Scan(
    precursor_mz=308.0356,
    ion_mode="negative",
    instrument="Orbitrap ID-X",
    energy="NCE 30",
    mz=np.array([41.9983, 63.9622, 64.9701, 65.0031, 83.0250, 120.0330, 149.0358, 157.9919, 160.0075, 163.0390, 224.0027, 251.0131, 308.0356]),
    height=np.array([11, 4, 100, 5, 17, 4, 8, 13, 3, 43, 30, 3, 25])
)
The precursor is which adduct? [M-H]-
Molecular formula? C12H11N3O5S
Compound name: N-[(FURAN-2-YL)METHYL]-5-(5-METHYL-1,3,4-OXADIAZOL-2-YL)FURAN-2-SULFONAMIDE
Structure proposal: Cc1nnc(-c2ccc(S(=O)(=O)NCc3ccco3)o2)o1
